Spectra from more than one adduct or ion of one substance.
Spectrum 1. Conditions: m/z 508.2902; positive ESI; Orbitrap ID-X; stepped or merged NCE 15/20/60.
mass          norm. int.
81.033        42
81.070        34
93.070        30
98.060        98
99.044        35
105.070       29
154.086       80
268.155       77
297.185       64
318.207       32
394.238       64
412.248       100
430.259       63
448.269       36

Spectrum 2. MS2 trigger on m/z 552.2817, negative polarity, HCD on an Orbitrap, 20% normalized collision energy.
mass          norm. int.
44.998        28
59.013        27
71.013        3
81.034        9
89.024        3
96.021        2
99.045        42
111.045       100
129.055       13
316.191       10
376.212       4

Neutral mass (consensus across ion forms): 507.2829 from 508.2902 as [M+H]+; 507.2835 from 552.2817 as [M+HCOO]-
Q: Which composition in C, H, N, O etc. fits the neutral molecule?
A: C27H41NO8
Q: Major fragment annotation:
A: from the [M+HCOO]- precursor, 129.055 C6H9O3-, 111.045 C6H7O2-, 99.045 C5H7O2-, 59.013 C2H3O2-, 44.998 CHO2-
Q: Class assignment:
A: Lipids and lipid-like molecules / Fatty Acyls
Q: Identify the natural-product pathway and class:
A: Fatty acids / Fatty amides
Q: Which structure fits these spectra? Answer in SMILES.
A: CC(=O)OC(C)C=CC(=O)NC1CC(C)C(CC=C(C)C=CC2OC(C)(O)CC3(CO3)C2O)OC1C
